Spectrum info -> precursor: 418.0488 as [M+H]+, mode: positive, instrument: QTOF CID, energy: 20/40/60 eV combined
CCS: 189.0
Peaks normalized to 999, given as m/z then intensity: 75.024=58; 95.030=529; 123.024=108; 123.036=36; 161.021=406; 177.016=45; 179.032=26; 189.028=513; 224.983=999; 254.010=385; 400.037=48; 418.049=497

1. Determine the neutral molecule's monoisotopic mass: 417.0406
2. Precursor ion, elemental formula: C16H12F4N3O4S+
3. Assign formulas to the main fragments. 400.037 C16H10F4N3O3S+; 224.983 C7H4F3O3S+; 161.021 C7H4F3O+; 123.024 C7H4FO+
4. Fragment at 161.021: C7H4F3O+
5. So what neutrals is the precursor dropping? H2O (water) to 400.037
6. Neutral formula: C16H11F4N3O4S
7. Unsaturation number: 11
8. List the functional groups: sulfonamide, benzene ring, trifluoromethyl, aryl fluoride
9. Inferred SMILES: O=S(=O)(NCc1noc(-c2cccc(F)c2)n1)c1ccc(OC(F)(F)F)cc1
10. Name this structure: N-{[5-(3-fluorophenyl)-1,2,4-oxadiazol-3-yl]methyl}-4-(trifluoromethoxy)benzene-1-sulfonamide
